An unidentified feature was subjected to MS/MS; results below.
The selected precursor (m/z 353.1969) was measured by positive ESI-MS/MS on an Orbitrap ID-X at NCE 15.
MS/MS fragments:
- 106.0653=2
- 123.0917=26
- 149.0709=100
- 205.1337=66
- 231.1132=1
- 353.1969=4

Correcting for [M+H]+, the parent compound comes out at 353.1969 - 1.0073 = 352.1896 Da.
Taking C20H24N4O2 from the 20 candidates at 5 ppm (-0.9 ppm error, RDBE 11).
Fragment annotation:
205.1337 C12H17N2O+, loss of C8H8N2O
149.0709 C8H9N2O+, loss of C12H16N2O
123.0917 C7H11N2+, loss of C13H14N2O2
Interpreted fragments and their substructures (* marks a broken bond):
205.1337 *NC1CCCN(Cc2ccccc2)C1=O
149.0709 *C(=O)NC(C)c1ccccn1
123.0917 *NC(C)c1ccccn1
Solution: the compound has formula C20H24N4O2 and SMILES CC(NC(=O)NC1CCCN(Cc2ccccc2)C1=O)c1ccccn1.
